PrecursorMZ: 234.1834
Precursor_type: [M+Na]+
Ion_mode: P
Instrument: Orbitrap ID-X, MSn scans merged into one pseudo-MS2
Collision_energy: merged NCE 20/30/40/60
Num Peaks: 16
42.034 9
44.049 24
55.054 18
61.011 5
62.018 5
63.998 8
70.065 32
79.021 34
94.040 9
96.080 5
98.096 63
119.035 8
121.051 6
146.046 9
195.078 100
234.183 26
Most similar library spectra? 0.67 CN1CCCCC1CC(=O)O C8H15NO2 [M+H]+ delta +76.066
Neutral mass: 211.1936
Possible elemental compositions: C13H25NO (+2.7 ppm)
Molecular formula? C13H25NO
Class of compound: Lipids and lipid-like molecules > Prenol lipids > Monoterpenoids
Assigned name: Ethyl menthane carboxamide
Structure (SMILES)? CCNC(=O)C1CC(C)CCC1C(C)C
